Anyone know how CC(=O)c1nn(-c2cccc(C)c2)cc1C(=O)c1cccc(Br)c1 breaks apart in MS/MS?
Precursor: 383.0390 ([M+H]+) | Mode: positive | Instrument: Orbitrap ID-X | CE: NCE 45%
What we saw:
<mz>227.0811 185.0705 182.9436 286.1100 43.0175 285.1023 130.0049</mz>
<intensity>999 232 145 88 84 72 55</intensity>
